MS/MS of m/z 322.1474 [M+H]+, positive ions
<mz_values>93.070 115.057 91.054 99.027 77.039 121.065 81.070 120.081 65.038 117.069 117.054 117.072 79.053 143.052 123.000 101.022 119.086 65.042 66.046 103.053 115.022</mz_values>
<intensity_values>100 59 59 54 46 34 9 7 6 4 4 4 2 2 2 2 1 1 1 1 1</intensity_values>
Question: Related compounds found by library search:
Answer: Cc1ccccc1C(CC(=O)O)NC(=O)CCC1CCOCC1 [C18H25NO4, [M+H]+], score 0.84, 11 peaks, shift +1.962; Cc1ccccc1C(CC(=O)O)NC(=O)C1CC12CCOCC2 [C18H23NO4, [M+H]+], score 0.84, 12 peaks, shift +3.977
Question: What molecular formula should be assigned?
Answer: C17H23NO3S
Question: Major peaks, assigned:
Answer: 115.057 C6H11S+; 99.027 C5H7S+; 93.070 C7H9+; 91.054 C7H7+; 77.039 C6H5+
Question: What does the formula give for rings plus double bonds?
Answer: 7
Question: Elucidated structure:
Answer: C(=O)(CC1CCSCC1)NC(CC(=O)O)c1ccccc1C
Question: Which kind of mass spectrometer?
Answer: Bruker timsTOF Pro 2
Question: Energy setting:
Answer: 60 eV
Question: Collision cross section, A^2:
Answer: 178.1
